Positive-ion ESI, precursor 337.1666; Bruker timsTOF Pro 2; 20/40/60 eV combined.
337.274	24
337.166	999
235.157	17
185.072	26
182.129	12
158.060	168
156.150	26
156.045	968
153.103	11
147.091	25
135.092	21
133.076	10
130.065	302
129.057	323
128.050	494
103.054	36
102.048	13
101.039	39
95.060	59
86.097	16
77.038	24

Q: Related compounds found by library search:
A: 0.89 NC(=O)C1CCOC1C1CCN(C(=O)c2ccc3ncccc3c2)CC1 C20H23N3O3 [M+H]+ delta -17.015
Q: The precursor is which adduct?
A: [M+H]+
Q: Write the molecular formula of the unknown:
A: C19H20N4O2
Q: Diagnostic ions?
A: 77.038 = phenyl
Q: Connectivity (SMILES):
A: Cn1cc(C2CN(C(=O)c3ccc4ncccc4c3)CC2CO)cn1
